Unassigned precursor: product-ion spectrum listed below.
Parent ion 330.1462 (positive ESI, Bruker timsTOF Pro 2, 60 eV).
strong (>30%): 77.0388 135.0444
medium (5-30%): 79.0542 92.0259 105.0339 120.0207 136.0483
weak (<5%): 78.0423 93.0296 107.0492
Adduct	[M+H]+
Neutral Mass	329.1376
Precursor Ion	C17H20N3O4+
Fragments	135.0444 C8H7O2+; 92.0259 C4H2N3+; 77.0388 C6H5+
Diagnostic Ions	135.0444 = methylenedioxybenzyl or methoxybenzoyl; 105.0339 = benzoyl; 77.0388 = phenyl
Formula	C17H19N3O4
Name	5-[1-(2-methoxybenzoyl)piperidin-2-yl]-1H-pyrazole-4-carboxylic acid
Smiles	COc1ccccc1C(=O)N1CCCCC1c1[nH]ncc1C(=O)O
